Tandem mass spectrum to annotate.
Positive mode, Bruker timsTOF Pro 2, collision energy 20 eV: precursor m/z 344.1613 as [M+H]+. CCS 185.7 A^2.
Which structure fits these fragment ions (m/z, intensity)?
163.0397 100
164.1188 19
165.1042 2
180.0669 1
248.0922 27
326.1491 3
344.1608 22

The [M+H]+ assignment implies a neutral mass of 344.1613 - 1.0073 = 343.1540 Da.
Formula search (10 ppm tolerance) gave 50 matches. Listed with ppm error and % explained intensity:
C11H21N9O2S +0.4 ppm, 100%
C18H21N3O4 +2.4 ppm, 100%
C13H22ClN7O2 +4.9 ppm, 100%
Tied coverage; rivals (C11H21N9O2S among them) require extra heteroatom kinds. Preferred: C18H21N3O4, +2.4 ppm, RDBE 10.
Working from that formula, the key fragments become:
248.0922 C13H14NO4+, loss of C5H8N2
164.1188 C9H14N3+, loss of C9H8O4
163.0397 C9H7O3+, loss of C9H15N3O
Bond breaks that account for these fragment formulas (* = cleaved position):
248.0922 *C1OCCC1NC(=O)c1cccc2c1OCCO2
163.0397 *C(=O)c1cccc2c1OCCO2
It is N-[(2R,3S)-2-(1,3-dimethyl-1H-pyrazol-4-yl)oxolan-3-yl]-2,3-dihydro-1,4-benzodioxine-5-carboxamide, C18H21N3O4; SMILES string Cc1nn(C)cc1C1OCCC1NC(=O)c1cccc2c1OCCO2.
